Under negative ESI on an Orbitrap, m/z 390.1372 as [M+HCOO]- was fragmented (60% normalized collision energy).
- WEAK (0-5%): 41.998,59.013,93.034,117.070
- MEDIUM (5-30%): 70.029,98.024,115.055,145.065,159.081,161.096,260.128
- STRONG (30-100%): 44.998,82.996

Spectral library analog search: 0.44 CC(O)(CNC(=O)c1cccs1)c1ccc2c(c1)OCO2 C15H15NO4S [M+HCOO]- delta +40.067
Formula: C19H23NO3S
Which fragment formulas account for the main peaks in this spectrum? 260.128 C15H18NO3-; 161.096 C11H13O-; 159.081 C11H11O-; 98.024 C4H4NO2-; 82.996 C4H3S-
Q: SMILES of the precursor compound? CC(O)(CNC(=O)C1(c2ccccc2)CCOCC1)c1cccs1
